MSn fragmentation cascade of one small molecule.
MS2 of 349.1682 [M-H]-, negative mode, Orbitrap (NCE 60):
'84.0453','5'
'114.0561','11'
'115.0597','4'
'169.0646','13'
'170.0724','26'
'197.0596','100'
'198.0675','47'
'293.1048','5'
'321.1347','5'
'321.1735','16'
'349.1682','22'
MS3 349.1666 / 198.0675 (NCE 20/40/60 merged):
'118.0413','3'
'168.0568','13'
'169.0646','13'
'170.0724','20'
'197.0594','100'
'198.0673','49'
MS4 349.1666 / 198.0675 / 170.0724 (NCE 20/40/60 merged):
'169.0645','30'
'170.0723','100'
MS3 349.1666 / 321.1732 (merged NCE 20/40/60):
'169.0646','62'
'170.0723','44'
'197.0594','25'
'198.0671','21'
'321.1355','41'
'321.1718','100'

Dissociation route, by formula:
C20H21N4O2-, minus C9H13NO gives C11H8N3O-, minus CO gives C10H8N3-
C20H21N4O2-, minus CO gives C19H21N4O-
- Which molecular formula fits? C20H22N4O2
- Canonical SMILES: C(C(=O)Nc1ccc2nc(-c3ccco3)[nH]c2c1)C1CC2CCC(C1)N2
